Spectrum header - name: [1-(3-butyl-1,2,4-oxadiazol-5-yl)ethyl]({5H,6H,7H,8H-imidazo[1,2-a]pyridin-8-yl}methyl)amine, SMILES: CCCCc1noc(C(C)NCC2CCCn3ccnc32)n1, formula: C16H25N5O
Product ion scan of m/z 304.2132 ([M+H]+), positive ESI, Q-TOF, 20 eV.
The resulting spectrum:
[178.134 <100> / 304.214 <69> / 221.140 <12> / 135.092 <9> / 152.119 <6> / 176.119 <3>]
CCS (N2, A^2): 173.8
